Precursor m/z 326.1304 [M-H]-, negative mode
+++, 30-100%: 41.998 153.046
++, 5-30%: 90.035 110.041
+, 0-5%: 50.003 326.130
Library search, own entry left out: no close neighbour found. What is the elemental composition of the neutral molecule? C18H18FN3O2. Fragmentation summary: 110.041 C6H5FN-, 90.035 C6H4N-, 41.998 CNO-. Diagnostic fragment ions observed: 41.998 = cyanate. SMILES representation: NC(=O)c1cc(NC(=O)NC2(Cc3ccccc3)CC2)ccc1F. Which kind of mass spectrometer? Orbitrap ID-X, MSn scans merged into one pseudo-MS2. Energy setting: merged NCE 20/30/40/45/60.
